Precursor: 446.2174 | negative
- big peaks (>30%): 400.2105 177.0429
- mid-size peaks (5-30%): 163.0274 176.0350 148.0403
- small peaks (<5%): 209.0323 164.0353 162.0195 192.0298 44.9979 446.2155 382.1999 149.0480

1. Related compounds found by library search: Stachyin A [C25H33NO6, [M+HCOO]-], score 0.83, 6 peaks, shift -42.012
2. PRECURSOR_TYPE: [M+HCOO]-
3. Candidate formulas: C16H34ClF2N5S (+0.1 ppm), C23H31NO5 (-2.6 ppm), C27H31NS (+3.7 ppm), C18H35Cl2F2N3 (+4.0 ppm); 32 CHNOPSFCl formulas within 5 ppm
4. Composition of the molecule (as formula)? C23H31NO5
5. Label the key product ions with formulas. 400.2105 C23H30NO5-; 177.0429 C9H7NO3-; 176.0350 C9H6NO3-; 163.0274 C8H5NO3-; 148.0403 C8H6NO2-
6. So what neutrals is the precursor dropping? CH2O2 (formic acid from the adduct) to 400.2105
7. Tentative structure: CC1CCC2C(C)(C)C(O)C(O)CC2(C)C12Cc1c(O)cc3c(c1O2)CNC3=O
8. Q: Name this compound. Chartarlactam J
9. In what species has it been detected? Stachybotrys chartarum
10. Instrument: Orbitrap ID-X, MSn scans merged into one pseudo-MS2
11. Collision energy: stepped or merged NCE 15/20/40/60
